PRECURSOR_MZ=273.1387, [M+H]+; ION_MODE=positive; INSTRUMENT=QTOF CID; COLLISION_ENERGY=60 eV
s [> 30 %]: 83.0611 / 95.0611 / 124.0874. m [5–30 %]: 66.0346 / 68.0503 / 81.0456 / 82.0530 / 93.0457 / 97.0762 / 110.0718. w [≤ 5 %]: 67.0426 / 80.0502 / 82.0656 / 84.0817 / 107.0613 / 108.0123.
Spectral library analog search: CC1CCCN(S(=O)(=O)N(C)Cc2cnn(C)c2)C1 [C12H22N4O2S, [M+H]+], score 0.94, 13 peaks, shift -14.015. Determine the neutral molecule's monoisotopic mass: 272.1307. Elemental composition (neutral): C11H20N4O2S. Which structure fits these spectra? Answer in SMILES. CC1CCN(S(=O)(=O)N(C)Cc2cnn(C)c2)C1.
